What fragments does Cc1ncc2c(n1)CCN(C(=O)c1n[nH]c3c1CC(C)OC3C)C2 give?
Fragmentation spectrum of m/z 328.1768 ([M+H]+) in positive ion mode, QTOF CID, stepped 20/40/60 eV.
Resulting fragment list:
MAJOR (> 30 %): [328.178, 179.082, 135.056]
MODERATE (5–30 %): [310.167, 150.103, 133.077, 121.077, 106.066, 92.050]
MINOR (≤ 5 %): [270.125, 109.077, 80.050]
Ion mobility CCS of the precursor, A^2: 187.5
